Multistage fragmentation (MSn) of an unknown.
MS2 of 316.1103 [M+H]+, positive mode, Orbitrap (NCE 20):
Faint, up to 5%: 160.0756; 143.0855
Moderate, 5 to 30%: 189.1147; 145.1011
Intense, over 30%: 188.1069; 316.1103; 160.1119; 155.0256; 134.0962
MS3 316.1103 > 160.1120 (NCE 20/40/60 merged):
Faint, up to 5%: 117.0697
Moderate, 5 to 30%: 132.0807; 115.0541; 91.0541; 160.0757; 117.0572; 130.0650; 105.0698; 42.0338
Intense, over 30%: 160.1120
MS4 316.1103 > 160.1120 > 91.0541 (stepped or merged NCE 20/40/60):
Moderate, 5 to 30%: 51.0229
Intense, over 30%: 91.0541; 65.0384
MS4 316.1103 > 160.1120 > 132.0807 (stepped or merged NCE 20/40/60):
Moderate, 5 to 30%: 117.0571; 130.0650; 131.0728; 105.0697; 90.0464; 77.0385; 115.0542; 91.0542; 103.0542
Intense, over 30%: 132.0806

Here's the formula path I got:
C18H19ClNO2+ -(C7H5ClO2)-> C11H14N+ -(C4H7N)-> C7H7+
C18H19ClNO2+ -(C7H5ClO2)-> C11H14N+ -(C2H4)-> C9H10N+
Question: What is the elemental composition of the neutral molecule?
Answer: C18H18ClNO2
Question: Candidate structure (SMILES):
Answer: CC(Oc1ccccc1Cl)C(=O)Nc1ccc2c(c1)CCC2
Question: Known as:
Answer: 2-(2-chlorophenoxy)-N-(2,3-dihydro-1H-inden-5-yl)propanamide
